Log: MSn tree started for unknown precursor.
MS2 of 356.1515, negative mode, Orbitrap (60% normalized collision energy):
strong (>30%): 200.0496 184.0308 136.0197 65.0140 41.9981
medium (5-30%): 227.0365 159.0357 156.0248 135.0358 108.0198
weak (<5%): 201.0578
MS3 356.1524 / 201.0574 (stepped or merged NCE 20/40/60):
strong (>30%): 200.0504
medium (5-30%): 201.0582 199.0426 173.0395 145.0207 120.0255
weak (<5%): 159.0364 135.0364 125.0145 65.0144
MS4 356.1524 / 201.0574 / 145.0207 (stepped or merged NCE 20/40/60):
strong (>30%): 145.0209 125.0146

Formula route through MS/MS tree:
C18H19FN5O2-, minus C8H13NO2 gives C10H6FN4-, minus C2H4N2 gives C8H2FN2-
{"adduct": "[M-H]-", "formula": "C18H20FN5O2", "smiles": "N#Cc1c(F)cccc1-n1ccc(NC(=O)N2CCC(CCO)CC2)n1"}
